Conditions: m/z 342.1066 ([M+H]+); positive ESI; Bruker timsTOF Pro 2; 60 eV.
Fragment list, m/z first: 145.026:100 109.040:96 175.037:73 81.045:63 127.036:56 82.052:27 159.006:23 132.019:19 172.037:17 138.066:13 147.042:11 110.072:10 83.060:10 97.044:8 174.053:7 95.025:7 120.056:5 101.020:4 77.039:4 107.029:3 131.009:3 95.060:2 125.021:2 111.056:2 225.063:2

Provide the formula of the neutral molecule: C15H14F3N3O3. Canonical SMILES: COC(=O)C(c1cc(F)c(F)c(F)c1)N(C)C(=O)c1ccnn1C.
